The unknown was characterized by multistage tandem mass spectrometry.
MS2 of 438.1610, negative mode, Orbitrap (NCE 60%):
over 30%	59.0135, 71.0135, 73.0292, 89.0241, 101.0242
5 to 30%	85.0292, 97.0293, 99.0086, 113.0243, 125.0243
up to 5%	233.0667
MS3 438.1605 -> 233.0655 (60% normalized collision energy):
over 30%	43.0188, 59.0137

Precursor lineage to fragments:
C17H28NO12- -(C8H15NO5)-> C9H13O7-
Determine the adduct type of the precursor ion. [M+HCOO]-. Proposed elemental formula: C16H27NO10. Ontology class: Organic oxygen compounds > Organooxygen compounds > Carbohydrates and carbohydrate conjugates. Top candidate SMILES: CC(C)C(C#N)OC1OC(COC2OCC(O)(CO)C2O)C(O)C(O)C1O.
